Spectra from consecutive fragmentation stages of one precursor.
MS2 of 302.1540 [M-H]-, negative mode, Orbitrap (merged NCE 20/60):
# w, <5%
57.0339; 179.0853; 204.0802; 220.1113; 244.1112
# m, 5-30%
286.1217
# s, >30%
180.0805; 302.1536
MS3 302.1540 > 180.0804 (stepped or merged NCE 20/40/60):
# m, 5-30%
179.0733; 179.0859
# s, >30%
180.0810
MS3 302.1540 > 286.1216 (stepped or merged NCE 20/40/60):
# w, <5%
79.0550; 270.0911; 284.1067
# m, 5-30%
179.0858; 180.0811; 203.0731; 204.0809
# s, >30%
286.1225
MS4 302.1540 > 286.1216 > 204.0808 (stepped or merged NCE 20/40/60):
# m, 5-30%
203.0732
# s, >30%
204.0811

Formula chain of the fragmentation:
C21H20NO- -(CH4)-> C20H16NO- -(C5H6O)-> C15H10N-
FORMULA: C21H21NO
SMILES: CC1(C)CC(=O)C=C(Nc2ccc3c(c2)Cc2ccccc2-3)C1
